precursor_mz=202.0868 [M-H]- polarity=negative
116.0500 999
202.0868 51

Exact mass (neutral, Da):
203.0946
Which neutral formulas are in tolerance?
C7H14ClN5 (+1.5 ppm), C12H13NO2 (-2.7 ppm), C7H13F4NO (+3.7 ppm), C5H10FN7O (+4.9 ppm)
Predicted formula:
C12H13NO2
Write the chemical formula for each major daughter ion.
116.0500 C8H6N-
Compute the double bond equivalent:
7
Output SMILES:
CC(Cn1ccc2ccccc21)C(=O)O
MS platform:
Orbitrap ID-X
Energy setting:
stepped or merged NCE 20/30/60
